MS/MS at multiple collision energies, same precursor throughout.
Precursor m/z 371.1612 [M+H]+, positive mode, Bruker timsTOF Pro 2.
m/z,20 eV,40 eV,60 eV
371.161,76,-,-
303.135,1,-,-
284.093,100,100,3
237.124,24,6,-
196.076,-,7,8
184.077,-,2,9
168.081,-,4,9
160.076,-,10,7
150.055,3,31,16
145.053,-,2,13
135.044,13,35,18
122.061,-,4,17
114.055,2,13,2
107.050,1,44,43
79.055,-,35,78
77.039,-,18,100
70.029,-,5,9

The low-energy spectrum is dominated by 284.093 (C16H14NO4+), the high-energy spectrum by 77.039 (C6H5+).
What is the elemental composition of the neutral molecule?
C20H22N2O5
Structure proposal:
COc1ccc(C(=O)N2CCOCC2)cc1NC(=O)C1CC1c1ccco1
Name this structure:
2-(furan-2-yl)-N-[2-methoxy-5-(morpholine-4-carbonyl)phenyl]cyclopropane-1-carboxamide
